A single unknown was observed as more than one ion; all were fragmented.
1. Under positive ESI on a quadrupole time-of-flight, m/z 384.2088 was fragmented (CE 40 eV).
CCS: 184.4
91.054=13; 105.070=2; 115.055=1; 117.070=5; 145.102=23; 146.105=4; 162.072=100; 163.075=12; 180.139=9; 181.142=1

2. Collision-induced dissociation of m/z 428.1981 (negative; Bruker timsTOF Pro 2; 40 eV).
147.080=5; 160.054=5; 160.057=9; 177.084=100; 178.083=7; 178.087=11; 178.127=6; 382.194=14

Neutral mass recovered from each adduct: 383.2015 from 384.2088 as [M+H]+, 383.1999 from 428.1981 as [M+HCOO]-.
1. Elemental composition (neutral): C22H26FN3O2
2. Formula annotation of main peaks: from the [M+H]+ precursor, 162.072 C10H9FN+; 117.070 C9H9+; 91.054 C7H7+
3. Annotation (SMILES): CC(CO)(CNC(=O)NCCc1c[nH]c2ccc(F)cc12)Cc1ccccc1
